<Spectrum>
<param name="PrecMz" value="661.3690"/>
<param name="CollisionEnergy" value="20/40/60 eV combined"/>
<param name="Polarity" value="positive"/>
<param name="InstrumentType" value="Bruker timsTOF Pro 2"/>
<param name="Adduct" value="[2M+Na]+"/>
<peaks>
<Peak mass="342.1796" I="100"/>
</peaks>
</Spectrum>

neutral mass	319.1896
formula	C17H25N3O3
precursor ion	C34H50N6NaO6+
fragments	342.1796 C17H25N3NaO3+
